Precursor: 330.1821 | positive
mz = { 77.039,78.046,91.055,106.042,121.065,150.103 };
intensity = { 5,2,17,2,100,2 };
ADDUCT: [M+H]+
CANDIDATE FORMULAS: C12H29Cl2N5O (-0.3 ppm), C10H25ClFN7O2 (+1.8 ppm), C18H23N3O3 (+2.7 ppm), C10H28ClN7OS (-5.0 ppm), C11H20FN9O2 (+7.4 ppm); 35 CHNOPSFCl formulas within 10 ppm
FORMULA: C18H23N3O3
FRAGMENTS: 121.065 C8H9O+; 91.055 C7H7+; 77.039 C6H5+
SMILES: COc1cccc(COCC(=O)N2CCCC(c3ccn[nH]3)C2)c1
INSTRUMENT: Bruker timsTOF Pro 2
COLLISION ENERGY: 40 eV
CCS: 169.4
